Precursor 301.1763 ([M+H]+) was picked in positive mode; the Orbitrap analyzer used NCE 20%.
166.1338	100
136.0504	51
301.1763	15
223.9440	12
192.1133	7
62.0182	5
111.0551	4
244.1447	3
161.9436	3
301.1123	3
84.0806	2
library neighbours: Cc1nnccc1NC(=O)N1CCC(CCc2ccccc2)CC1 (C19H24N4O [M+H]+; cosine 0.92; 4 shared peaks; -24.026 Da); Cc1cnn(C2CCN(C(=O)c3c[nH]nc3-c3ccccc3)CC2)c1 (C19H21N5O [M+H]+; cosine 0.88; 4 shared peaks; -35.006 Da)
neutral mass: 300.1699
formula: C15H20N6O
diagnostic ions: 84.0806 = tetrahydropyridinium (piperidine type)
rdbe: 9
smiles: c1(NC(=O)N2CCC(c3cnn(C)c3)CC2)ccnc(C)n1
